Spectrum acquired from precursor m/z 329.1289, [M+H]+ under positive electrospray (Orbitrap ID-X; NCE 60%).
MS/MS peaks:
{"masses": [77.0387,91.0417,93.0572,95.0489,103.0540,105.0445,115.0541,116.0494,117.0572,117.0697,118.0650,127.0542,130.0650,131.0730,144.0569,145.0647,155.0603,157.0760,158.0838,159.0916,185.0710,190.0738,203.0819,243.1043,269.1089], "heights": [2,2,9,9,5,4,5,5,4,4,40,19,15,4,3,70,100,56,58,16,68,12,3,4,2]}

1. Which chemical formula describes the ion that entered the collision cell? C21H17N2O2+
2. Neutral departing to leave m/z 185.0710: C10H8O
3. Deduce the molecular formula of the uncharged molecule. C21H16N2O2
4. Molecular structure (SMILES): Cc1c(C(=O)Oc2cccc3ccccc23)cnn1-c1ccccc1
